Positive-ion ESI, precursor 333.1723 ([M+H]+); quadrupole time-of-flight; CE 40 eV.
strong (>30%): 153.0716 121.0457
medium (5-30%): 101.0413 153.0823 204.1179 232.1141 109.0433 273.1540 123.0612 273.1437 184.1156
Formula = C17H21FN4O2
Smiles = COC(C)(C(=O)N1CCC(n2cncn2)CC1)c1ccccc1F
